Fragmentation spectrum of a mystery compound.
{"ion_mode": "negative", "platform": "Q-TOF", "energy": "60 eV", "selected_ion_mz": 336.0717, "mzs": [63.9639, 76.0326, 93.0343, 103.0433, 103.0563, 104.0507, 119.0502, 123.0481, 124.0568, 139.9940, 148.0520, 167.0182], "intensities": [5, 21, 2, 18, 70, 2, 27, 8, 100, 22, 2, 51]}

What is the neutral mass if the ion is [M-H]-? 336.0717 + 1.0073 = 337.0790 Da.
formula_candidates=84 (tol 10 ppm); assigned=C16H16FNO4S; error=+1.7 ppm; rdbe=9
Major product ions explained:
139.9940 C6H4O2S-, loss of C10H11FNO2
124.0568 C7H7FN-, loss of C9H8O4S
119.0502 C8H7O-, loss of C8H8FNO3S
103.0433 C7H5N-, loss of C9H10FO4S
63.9639 O2S-, loss of C16H15FNO2
These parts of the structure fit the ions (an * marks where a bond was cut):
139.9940 *c1ccc(S(*)(=O)=O)cc1
124.0568 *Nc1cc(C)ccc1F
103.0433 *Nc1cc(C)ccc1*
So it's Cc1ccc(F)c(NS(=O)(=O)c2ccc(CCC(=O)O)cc2)c1, which fits C16H16FNO4S.
